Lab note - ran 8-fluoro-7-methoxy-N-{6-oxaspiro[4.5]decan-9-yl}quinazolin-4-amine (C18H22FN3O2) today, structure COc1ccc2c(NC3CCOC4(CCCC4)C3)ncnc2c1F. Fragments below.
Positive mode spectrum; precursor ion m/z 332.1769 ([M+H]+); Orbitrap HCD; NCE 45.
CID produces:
{"Mz": [55.0540,67.0539,79.0538,85.0644,93.0696,95.0853,109.1009,194.0723,220.0883,232.0884,250.0988],
 "int": [0.16,0.16,0.09,0.10,0.14,0.07,0.12,1.00,0.76,0.50,0.13],
 "ion": ["C4H7+","C5H7+","C6H7+","C5H9O+","C7H9+","C7H11+","C8H13+","C9H9FN3O+","C11H11FN3O+","C12H11FN3O+","C12H13FN3O2+"]}
